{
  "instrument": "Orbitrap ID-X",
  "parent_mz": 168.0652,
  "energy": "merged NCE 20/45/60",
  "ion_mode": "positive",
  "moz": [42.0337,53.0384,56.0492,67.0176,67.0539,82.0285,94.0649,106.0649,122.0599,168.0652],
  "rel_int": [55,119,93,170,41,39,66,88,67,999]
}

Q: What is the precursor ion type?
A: [M+H]+
Q: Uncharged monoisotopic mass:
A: 167.0582
Q: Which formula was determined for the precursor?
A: C8H10NO3+
Q: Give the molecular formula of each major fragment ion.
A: 122.0599 C7H8NO+, 106.0649 C7H8N+, 94.0649 C6H8N+
Q: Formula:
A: C8H9NO3
Q: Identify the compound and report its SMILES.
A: Cc1cc(=O)c(C(=O)O)cn1C
